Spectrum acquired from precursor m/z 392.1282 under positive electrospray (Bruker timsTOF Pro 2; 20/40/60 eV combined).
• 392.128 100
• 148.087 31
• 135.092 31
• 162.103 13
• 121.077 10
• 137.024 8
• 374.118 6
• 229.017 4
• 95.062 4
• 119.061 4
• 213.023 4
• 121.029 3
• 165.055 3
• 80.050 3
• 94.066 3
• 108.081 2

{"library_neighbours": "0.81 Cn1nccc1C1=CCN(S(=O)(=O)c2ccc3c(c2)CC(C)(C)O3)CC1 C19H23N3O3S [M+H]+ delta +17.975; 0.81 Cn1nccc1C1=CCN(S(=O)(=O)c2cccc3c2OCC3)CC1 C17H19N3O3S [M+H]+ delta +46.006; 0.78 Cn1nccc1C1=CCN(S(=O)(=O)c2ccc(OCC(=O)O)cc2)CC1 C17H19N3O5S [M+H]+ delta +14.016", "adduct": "[M+H]+", "formula": "C18H21N3O5S", "precursor_ion": "C18H22N3O5S+", "fragments": "162.103 C9H12N3+; 148.087 C8H10N3+; 135.092 C8H11N2+", "groups": "carboxylic acid, sulfonamide, benzene ring, pyrazole", "smiles": "CCOc1ccc(S(=O)(=O)N2CC=C(c3ccnn3C)CC2)cc1C(=O)O"}
